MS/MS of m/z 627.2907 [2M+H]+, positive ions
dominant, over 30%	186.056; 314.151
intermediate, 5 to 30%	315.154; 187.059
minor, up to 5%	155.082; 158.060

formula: C17H19N3O3
rdbe: 10
groups: amide; benzene ring; pyridine; pyrrolidine
smiles: CC1CN(C(=O)c2cn(C)c(=O)c3ccccc23)CC1C(N)=O
name: (3S,4S)-4-methyl-1-(2-methyl-1-oxo-1,2-dihydroisoquinoline-4-carbonyl)pyrrolidine-3-carboxamide
instrument: Bruker timsTOF Pro 2
collision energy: 20/40/60 eV combined
ccs: 235.9
